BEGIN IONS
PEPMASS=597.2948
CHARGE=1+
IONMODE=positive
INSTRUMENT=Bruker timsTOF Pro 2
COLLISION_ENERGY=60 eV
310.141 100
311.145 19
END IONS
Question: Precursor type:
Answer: [2M+Na]+
Question: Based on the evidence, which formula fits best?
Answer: C17H21NO3
Question: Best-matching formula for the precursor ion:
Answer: C34H42N2NaO6+
Question: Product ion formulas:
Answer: 310.141 C17H21NNaO3+
